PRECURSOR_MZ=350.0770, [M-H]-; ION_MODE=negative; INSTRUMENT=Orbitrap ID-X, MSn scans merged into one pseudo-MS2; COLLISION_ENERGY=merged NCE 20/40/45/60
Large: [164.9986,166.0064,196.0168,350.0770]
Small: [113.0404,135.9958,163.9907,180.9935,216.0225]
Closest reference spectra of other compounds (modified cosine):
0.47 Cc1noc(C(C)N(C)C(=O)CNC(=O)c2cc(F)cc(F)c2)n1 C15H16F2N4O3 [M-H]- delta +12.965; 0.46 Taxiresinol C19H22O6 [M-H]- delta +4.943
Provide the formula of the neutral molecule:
C15H17ClF3NO3
Write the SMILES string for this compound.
COCc1cc(Cl)ccc1NC(=O)C1(C(F)(F)F)CCOCC1
